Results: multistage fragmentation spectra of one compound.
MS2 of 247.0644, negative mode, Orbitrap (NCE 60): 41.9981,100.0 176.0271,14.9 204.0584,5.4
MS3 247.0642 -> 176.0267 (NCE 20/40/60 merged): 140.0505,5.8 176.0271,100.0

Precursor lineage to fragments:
C13H12ClN2O- -(C3H5NO)-> C10H7ClN-
adduct	[M-H]-
formula	C13H13ClN2O
smiles	NC(=O)C1CCCc2c1[nH]c1ccc(Cl)cc21
